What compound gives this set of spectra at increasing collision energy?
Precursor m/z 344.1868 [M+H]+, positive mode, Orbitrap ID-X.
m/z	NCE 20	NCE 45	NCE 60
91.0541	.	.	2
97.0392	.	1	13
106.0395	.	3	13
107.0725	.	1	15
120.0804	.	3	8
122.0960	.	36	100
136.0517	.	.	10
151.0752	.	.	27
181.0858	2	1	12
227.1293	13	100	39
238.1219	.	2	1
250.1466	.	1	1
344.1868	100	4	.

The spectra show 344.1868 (C21H22N5+) as the strongest signal at low energy, with 122.0960 (C8H12N+) taking its place at high energy.
Question: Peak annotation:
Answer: 122.0960 C8H12N+, 107.0725 C7H9N+
Question: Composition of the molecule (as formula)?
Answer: C21H21N5
Question: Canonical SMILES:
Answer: Cc1ccc(Nc2c(-c3ccc(N(C)C)cc3)nc3ncccn23)cc1
